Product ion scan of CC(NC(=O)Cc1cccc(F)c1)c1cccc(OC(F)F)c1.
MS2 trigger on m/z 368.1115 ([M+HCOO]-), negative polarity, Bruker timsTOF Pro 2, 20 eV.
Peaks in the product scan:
mz[109.0467] = 51
mz[212.0520] = 6
mz[322.1061] = 100 [C17H15F3NO2-]
Collision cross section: 179.7
